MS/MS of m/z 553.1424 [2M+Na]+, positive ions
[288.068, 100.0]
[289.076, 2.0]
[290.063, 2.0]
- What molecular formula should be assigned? C13H15NO3S
- Which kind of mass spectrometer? Bruker timsTOF Pro 2
- Which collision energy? 20 eV
- CCS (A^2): 237.1
